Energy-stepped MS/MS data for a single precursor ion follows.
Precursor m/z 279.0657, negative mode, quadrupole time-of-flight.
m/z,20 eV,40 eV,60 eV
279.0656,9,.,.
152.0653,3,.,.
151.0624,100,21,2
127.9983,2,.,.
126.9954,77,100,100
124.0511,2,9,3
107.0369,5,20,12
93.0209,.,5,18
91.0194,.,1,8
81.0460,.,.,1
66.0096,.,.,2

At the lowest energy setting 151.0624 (C6H7N4O-) is the base peak; at the highest, 126.9954 (C6H4ClO-) is.
Q: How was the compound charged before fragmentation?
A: [M-H]-
Q: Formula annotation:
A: C12H13ClN4O2
Q: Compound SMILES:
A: CC(CNC(=O)c1c[nH]nn1)Oc1ccc(Cl)cc1
Q: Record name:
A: N-[2-(4-chlorophenoxy)propyl]-1H-1,2,3-triazole-4-carboxamide
